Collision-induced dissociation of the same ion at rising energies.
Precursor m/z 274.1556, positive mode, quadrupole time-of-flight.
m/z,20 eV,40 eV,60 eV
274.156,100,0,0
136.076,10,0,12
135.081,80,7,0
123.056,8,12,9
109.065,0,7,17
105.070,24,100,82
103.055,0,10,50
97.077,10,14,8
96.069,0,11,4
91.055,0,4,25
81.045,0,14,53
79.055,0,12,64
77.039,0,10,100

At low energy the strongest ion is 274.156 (C15H20N3O2+), but at high energy 77.039 (C6H5+) outgrows it.
{"adduct": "[M+H]+", "fragments": "136.076 C8H10NO+, 135.081 C9H11O+, 123.056 C6H7N2O+, 109.065 C7H9O+, 105.070 C8H9+, 103.055 C8H7+, 97.077 C5H9N2+, 96.069 C5H8N2+", "formula": "C15H19N3O2", "smiles": "COc1c(C)cccc1CNC(=O)c1cc(C)nn1C"}
